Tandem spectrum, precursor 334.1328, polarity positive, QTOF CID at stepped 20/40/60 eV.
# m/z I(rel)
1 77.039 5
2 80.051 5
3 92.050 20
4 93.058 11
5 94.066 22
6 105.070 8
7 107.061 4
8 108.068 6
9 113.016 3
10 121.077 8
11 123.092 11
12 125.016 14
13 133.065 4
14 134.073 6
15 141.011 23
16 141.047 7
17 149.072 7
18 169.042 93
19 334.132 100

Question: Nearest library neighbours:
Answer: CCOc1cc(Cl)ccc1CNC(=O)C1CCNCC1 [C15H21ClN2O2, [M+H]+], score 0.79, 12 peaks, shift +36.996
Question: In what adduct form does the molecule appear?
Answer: [M+H]+
Question: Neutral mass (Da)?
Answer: 333.1244
Question: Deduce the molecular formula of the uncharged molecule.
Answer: C17H20ClN3O2
Question: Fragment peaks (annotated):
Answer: 169.042 C9H10ClO+, 141.011 C7H6ClO+, 125.016 C7H6Cl+, 94.066 C6H8N+, 92.050 C6H6N+
Question: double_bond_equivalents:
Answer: 9
Question: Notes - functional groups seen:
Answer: urea; benzene ring; pyridine; aryl chloride
Question: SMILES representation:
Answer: CCOc1cc(Cl)ccc1CNC(=O)N(C)Cc1cccnc1
